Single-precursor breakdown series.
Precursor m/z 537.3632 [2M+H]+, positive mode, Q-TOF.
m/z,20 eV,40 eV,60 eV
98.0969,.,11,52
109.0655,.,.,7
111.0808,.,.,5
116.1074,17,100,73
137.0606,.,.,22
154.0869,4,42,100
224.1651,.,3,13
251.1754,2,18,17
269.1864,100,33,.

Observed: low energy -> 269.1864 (C14H25N2O3+) base peak; high energy -> 154.0869 (C8H12NO2+) base peak.
{"fragments": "269.1864 C14H25N2O3+; 251.1754 C14H23N2O2+; 224.1651 C13H22NO2+; 154.0869 C8H12NO2+; 137.0606 C8H9O2+; 116.1074 C6H14NO+; 98.0969 C6H12N+", "formula": "C14H24N2O3", "smiles": "C(CC1(C)CCC(=O)N1)C(=O)N1CCC(C)C(O)C1"}
